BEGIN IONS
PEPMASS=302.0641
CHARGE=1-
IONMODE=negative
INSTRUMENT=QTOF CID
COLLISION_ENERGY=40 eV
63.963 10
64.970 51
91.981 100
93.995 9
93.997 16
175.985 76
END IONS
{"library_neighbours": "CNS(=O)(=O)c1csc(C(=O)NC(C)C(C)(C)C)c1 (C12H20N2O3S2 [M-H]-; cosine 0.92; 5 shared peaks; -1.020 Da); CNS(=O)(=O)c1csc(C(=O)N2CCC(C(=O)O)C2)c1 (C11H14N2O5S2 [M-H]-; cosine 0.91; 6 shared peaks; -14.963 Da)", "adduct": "[M-H]-", "candidate_formulas": "C11H9N7O4 (-0.7 ppm), C11H17N3O3S2 (+0.8 ppm), C9H8F3N7O2 (+7.3 ppm), C11H14FN3O4S (+8.2 ppm); 52 CHNOPSFCl formulas within 10 ppm", "formula": "C11H17N3O3S2", "fragments": "175.985 C5H6NO2S2-, 93.997 CH4NO2S-, 91.981 CH2NO2S-, 64.970 HO2S-, 63.963 O2S-", "smiles": "CNS(=O)(=O)c1csc(C(=O)N2CCCC2CN)c1"}
